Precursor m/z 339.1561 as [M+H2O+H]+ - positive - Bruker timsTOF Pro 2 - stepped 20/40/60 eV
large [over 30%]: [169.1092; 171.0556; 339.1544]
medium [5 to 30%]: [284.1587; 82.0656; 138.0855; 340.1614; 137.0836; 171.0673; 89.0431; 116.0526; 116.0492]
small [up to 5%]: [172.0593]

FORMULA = C17H16N6O
SMILES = COC1CN(c2c(C#N)cnc3ccccc23)CC1c1c[nH]nn1
